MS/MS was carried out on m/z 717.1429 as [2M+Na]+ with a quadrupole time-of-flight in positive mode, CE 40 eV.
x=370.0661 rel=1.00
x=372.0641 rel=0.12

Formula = C16H17N3O2S2
Rdbe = 10
